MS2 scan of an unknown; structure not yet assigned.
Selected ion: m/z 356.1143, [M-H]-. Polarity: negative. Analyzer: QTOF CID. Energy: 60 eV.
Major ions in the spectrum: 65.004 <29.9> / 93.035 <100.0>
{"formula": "C19H19NO6", "smiles": "O=C(c1ccc(Oc2ccccc2)o1)N1CC2COCCC2(C(=O)O)C1"}
